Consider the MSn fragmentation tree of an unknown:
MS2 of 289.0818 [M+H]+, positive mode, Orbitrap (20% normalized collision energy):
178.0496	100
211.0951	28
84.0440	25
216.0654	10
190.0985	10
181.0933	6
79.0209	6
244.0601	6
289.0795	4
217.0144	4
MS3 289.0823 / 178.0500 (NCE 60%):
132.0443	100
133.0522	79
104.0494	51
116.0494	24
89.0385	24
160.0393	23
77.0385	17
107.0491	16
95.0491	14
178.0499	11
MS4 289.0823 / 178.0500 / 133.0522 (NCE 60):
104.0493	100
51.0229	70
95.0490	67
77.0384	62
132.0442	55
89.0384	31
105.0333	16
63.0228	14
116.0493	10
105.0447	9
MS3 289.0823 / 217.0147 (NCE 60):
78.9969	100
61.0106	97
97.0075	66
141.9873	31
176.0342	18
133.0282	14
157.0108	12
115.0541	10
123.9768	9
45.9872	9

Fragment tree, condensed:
C14H13N2O5+, minus C5H5NO2 gives C9H8NO3+, minus CHO2 gives C8H7NO+
FORMULA	C14H12N2O5
SMILES	C1c2ccc(C(=O)O)cc2C(=O)N1C1CCC(=O)NC1=O
